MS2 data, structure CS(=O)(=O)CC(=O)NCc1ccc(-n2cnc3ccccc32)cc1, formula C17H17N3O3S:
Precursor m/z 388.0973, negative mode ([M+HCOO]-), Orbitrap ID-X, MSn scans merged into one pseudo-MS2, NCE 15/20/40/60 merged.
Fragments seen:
63.9622 12 O2S-
77.9780 22 CH2O2S-
78.9856 4 CH3O2S-
79.9570 8 O3S-
93.0013 100 C2H5O2S-
117.0459 13 C7H5N2-
193.0771 6 C13H9N2-
220.0878 2 C14H10N3-
248.0826 31 C15H10N3O-
342.0912 85 C17H16N3O3S-
